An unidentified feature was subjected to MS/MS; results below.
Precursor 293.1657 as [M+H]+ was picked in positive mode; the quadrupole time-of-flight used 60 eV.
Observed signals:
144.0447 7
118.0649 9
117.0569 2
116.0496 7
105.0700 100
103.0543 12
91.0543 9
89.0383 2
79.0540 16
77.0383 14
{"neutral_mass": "292.1576", "precursor_ion": "C19H21N2O+", "diagnostic_ions": "91.0543 = benzyl/tropylium, 77.0383 = phenyl", "formula": "C19H20N2O", "rdbe": "11", "groups": "amide; benzene ring; indole", "smiles": "CCC(NC(=O)c1c[nH]c2ccccc12)c1ccc(C)cc1"}
